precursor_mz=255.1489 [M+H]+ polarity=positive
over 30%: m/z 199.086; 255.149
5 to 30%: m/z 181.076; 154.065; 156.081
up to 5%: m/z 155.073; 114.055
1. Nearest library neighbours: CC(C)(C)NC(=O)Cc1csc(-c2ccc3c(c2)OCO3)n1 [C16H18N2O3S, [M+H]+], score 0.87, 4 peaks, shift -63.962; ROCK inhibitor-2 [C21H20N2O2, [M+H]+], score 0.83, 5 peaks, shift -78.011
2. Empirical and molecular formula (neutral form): C16H18N2O
3. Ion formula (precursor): C16H19N2O+
4. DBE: 9
5. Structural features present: amide, benzene ring, pyridine
6. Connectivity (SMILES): CC(C)(C)NC(=O)c1cccc(-c2ccncc2)c1
7. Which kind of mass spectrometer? Orbitrap ID-X
8. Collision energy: NCE 20/45/60 merged
